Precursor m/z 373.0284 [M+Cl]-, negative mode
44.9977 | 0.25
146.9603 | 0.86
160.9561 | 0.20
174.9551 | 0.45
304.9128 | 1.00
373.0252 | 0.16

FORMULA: C16H16Cl2N2O2
PRECURSOR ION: C16H16Cl3N2O2-
RDBE: 9
SMILES: O=C(CCCOc1ccc(Cl)cc1Cl)NCc1ccncc1
NAME: 4-(2,4-dichlorophenoxy)-N-(pyridin-4-ylmethyl)butanamide
INSTRUMENT: Orbitrap ID-X
COLLISION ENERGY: merged NCE 15/20/60
